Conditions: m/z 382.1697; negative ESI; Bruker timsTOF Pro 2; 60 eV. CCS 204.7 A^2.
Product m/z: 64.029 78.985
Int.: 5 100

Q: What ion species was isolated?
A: [M+HCOO]-
Q: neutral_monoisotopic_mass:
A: 337.1712
Q: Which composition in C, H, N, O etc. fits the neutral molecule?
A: C18H27NO3S
Q: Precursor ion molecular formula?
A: C19H28NO5S-
Q: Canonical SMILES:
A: CC(C)(C)c1ccc(C2(C(=O)NCCCS(C)(=O)=O)CC2)cc1
Q: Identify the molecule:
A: 1-(4-tert-butylphenyl)-N-(3-methanesulfonylpropyl)cyclopropane-1-carboxamide
